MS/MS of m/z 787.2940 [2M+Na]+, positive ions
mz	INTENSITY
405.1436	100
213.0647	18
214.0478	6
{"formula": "C21H22N2O5", "precursor_ion": "C42H44N4NaO10+", "smiles": "COc1cccc(C(C)(CC(=O)O)NC(=O)CN2Cc3ccccc3C2=O)c1", "name": "3-(3-methoxyphenyl)-3-[2-(1-oxo-2,3-dihydro-1H-isoindol-2-yl)acetamido]butanoic acid", "instrument": "Bruker timsTOF Pro 2", "collision_energy": "stepped 20/40/60 eV", "ccs": "270.3"}
